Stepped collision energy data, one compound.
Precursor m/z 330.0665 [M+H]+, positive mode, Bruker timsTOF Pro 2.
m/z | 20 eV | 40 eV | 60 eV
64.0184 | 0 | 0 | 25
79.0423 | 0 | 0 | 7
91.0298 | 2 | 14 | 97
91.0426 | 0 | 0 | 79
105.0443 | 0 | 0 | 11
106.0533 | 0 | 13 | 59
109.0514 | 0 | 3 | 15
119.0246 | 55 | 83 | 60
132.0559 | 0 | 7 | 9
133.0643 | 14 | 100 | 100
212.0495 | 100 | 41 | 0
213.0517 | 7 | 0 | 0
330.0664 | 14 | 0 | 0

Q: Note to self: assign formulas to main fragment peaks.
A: 212.0495 C8H10N3O2S+; 119.0246 C6H3N2O+; 91.0426 C6H5N+; 91.0298 C5H3N2+; 64.0184 C4H2N+
Q: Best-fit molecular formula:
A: C14H11N5O3S
Q: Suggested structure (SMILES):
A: CS(=O)(=O)Nc1ccc(-c2noc(-c3cc(C#N)c[nH]3)n2)cc1
Q: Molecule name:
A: N-{4-[5-(4-cyano-1H-pyrrol-2-yl)-1,2,4-oxadiazol-3-yl]phenyl}methanesulfonamide
